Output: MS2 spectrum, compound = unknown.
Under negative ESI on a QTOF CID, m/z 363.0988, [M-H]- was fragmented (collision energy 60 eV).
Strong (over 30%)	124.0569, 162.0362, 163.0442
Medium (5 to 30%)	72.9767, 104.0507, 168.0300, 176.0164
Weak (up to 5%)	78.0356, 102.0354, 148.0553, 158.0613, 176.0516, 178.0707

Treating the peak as [M-H]- leaves a neutral of 363.0988 + 1.0073 = 364.1061 Da.
Taking C18H18F2N2O2S from the 129 candidates at 10 ppm (+1.0 ppm error, RDBE 10).
Proposed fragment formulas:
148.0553 C9H7FN-, loss of C9H10FNO2S
124.0569 C7H7FN-, loss of C11H10FNO2S
104.0507 C7H6N-, loss of C11H11F2NO2S
72.9767 C2HOS-, loss of C16H16F2N2O
With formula C18H18F2N2O2S, the structure that explains the spectrum is Cc1ccc(NC(=O)CSCC(=O)Nc2ccc(C)c(F)c2)cc1F.
